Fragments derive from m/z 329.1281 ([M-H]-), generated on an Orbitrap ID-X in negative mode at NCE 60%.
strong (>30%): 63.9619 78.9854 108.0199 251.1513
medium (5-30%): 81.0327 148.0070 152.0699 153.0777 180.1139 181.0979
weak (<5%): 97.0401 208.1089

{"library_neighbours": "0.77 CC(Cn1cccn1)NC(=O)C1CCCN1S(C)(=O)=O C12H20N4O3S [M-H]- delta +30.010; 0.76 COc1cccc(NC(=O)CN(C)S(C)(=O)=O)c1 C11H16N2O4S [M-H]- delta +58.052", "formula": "C13H22N4O4S", "groups": "amide, sulfonamide, pyrazole", "smiles": "CN(CC(=O)Nc1cnn(CC2CCOCC2)c1)S(C)(=O)=O"}
